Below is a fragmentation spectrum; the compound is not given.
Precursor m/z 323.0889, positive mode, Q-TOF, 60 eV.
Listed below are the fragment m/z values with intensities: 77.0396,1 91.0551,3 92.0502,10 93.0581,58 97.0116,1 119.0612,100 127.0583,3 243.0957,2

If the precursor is [M+H]+, then M = 323.0889 - 1.0073 = 322.0816 Da.
Of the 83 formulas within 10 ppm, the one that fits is C15H18N2O2S2 (+2.0 ppm, RDBE 8).
My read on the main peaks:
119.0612 C7H7N2+, loss of C8H12O2S2
93.0581 C6H7N+, loss of C9H12NO2S2
92.0502 C6H6N+, loss of C9H13NO2S2
Output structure CC(C)(C)c1ccc(S(=O)(=O)N2CCc3cnccc32)s1, formula C15H18N2O2S2.
